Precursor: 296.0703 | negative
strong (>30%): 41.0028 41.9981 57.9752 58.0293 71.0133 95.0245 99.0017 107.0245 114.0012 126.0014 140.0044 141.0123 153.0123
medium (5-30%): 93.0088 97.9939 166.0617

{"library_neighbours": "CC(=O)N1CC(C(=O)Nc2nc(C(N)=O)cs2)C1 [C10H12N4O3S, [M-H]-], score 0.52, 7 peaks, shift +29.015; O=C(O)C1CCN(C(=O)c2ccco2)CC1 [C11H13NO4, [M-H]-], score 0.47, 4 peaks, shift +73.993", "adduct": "[M-H]-", "formula": "C12H15N3O4S", "fragments": "153.0123 C6H5N2OS-, 141.0123 C5H5N2OS-, 140.0044 C5H4N2OS-, 126.0014 C5H4NOS-, 99.0017 C3H3N2S-, 95.0245 C4H3N2O-, 71.0133 C3H3O2-, 41.0028 C2HO-", "groups": "amide, alcohol, thiazole", "smiles": "CC(=O)N1CC(C(=O)Nc2ncc(C3(O)COC3)s2)C1", "instrument": "Orbitrap ID-X", "collision_energy": "60% (normalized)"}
